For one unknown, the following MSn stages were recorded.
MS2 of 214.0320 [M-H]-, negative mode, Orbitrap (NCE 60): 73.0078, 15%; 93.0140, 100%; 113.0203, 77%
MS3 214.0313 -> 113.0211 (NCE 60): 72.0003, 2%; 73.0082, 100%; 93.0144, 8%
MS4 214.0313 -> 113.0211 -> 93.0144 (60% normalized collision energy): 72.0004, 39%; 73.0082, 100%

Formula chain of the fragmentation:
C9H6F2NO3- -(C3H3NO3)-> C6H3F2- -(FH)-> C6H2F-
Deduce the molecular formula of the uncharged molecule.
C9H7F2NO3
Canonical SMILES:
c1(C(=O)NCC(=O)O)ccc(F)c(F)c1
